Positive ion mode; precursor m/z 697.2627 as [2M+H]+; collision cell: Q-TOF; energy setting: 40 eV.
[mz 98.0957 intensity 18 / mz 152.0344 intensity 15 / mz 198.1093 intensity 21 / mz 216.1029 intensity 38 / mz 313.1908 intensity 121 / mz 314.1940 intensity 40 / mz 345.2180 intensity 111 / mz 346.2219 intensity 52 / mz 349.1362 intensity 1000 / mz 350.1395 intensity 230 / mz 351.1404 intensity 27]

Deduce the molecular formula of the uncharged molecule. C18H18F2N2O3. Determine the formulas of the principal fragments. 349.1362 C18H19F2N2O3+. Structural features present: amide, methoxy, benzene ring, pyridine, piperidine, aryl fluoride. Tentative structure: COc1cc(=O)[nH]cc1C(=O)N1CCC(c2c(F)cccc2F)CC1.
